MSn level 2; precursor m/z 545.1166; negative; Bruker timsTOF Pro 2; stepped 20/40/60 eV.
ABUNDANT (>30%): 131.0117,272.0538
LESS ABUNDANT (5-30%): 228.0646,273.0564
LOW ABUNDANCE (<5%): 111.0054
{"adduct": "[2M-H]-", "formula": "C12H10F3NO3", "name": "1-(2,3,4-trifluorobenzoyl)pyrrolidine-3-carboxylic acid", "smiles": "O=C(O)C1CCN(C(=O)c2ccc(F)c(F)c2F)C1"}
